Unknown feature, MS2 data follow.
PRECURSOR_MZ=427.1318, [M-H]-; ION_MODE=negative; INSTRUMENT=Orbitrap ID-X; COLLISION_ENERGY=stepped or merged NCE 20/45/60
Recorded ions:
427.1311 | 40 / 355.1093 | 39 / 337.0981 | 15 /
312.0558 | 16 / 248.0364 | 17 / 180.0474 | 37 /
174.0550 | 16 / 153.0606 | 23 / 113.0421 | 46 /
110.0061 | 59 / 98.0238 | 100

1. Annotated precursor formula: C22H23N2O5S-
2. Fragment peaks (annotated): 180.0474 C9H10NOS-, 113.0421 C6H9S-, 98.0238 C4H4NO2-
3. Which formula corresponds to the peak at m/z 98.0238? C4H4NO2-
4. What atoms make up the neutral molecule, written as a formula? C22H24N2O5S
5. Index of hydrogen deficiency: 12
6. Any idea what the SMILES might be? CCOC(=O)c1c(CC(C)C)csc1NC(=O)c1cccc(N2C(=O)CCC2=O)c1
7. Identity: ethyl 2-[[3-(2,5-dioxopyrrolidin-1-yl)benzoyl]amino]-4-(2-methylpropyl)thiophene-3-carboxylate
